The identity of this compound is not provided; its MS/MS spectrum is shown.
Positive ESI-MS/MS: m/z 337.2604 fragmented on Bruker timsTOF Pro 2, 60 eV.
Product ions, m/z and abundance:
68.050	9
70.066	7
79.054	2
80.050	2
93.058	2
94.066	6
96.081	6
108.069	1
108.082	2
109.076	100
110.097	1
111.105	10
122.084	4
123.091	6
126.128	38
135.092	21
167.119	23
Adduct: [M+H]+
Neutral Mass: 336.2525
Precursor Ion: C18H33N4O2+
Fragments: 167.119 C9H15N2O+; 135.092 C8H11N2+; 126.128 C8H16N+; 111.105 C7H13N+; 109.076 C6H9N2+
Diagnostic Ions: 70.066 = pyrrolinium (proline/pyrrolidine immonium)
Formula: C18H32N4O2
Rdbe: 5
Groups: amide; methoxy; tertiary amine; pyrrolidine; pyrazole
Smiles: COCCn1nc(C)c(CNC(=O)C(C(C)C)N2CCCC2)c1C
Name: N-{[1-(2-methoxyethyl)-3,5-dimethyl-1H-pyrazol-4-yl]methyl}-3-methyl-2-(pyrrolidin-1-yl)butanamide
